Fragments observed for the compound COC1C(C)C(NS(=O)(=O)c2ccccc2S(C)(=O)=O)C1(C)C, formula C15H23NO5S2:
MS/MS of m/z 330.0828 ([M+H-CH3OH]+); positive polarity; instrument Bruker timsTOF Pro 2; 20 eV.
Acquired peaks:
```text
mz 218.9787 | height 100 | annotation C7H7O4S2+
mz 111.1036 | height 42 | annotation C7H13N+
mz 95.0853 | height 22 | annotation C7H11+
mz 112.1115 | height 21 | annotation C7H14N+
mz 110.0963 | height 14 | annotation C7H12N+
mz 330.0835 | height 13 | annotation C14H20NO4S2+
mz 266.1193 | height 12 | annotation C14H20NO2S+
mz 220.9742 | height 10
mz 170.1080 | height 3
mz 109.0291 | height 2
```
